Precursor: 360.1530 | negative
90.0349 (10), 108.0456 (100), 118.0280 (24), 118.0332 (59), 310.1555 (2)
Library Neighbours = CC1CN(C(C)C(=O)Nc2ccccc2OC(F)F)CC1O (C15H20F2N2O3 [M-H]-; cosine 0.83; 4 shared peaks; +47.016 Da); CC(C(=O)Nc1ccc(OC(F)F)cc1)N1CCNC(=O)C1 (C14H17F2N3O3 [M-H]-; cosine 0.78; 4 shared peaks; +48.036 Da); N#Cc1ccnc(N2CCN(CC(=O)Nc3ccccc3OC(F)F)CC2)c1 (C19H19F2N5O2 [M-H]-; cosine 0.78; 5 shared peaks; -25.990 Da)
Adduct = [M-H]-
Neutral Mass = 361.1602
Formula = C19H21F2N3O2
Smiles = N1(CC(=O)Nc2ccccc2OC(F)F)CCN(c2ccccc2)CC1
Instrument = Bruker timsTOF Pro 2
Collision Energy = 40 eV
Ccs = 188.8
